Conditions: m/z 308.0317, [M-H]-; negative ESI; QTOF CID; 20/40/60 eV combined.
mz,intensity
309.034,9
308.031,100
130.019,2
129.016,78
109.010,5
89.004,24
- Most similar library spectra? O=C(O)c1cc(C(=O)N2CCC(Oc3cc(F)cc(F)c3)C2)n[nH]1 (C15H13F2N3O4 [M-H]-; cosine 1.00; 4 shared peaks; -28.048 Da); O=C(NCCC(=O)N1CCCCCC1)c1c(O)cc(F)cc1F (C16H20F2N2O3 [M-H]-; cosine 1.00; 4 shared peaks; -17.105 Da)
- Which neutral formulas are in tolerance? C7H15Cl2F2N5S (-1.1 ppm), C13H9F2N3O2S (+2.0 ppm), C8H4F5N7O (-2.5 ppm), C13H6F3N3O3 (+9.2 ppm), C11H8F5N3S (+9.9 ppm); 68 CHNOPSFCl formulas within 10 ppm
- Which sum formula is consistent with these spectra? C13H9F2N3O2S
- Which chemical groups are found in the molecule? amide; phenol; benzene ring; imidazole; thiazole; aryl fluoride
- Propose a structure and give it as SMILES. O=C(NCc1cn2ccsc2n1)c1c(O)cc(F)cc1F
